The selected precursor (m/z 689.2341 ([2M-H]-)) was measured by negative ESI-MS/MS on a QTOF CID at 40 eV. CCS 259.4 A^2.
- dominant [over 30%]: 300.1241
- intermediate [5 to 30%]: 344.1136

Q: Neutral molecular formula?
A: C18H19NO6
Q: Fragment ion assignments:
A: 344.1136 C18H18NO6-; 300.1241 C17H18NO4-
Q: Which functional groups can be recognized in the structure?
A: carboxylic acid; amide; benzene ring; furan
Q: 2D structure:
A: c1cc(C(C)(C)CNC(=O)c2ccc(C(=O)O)o2)cc2c1OCCO2
